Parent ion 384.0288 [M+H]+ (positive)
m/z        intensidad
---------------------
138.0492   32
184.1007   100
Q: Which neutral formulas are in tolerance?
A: C12H12F3N3O4S2 (-1.6 ppm), C17H7ClFN5O3 (-1.6 ppm), C12H11Cl2N9S (-5.2 ppm); 178 CHNOPSFCl formulas within 10 ppm
Q: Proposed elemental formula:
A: C12H12F3N3O4S2
Q: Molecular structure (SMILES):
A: CCn1ncc(NS(=O)(=O)c2cc(C(=O)O)sc2C)c1C(F)(F)F
Q: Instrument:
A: Bruker timsTOF Pro 2
Q: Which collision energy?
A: 40 eV
Q: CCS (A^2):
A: 250.3
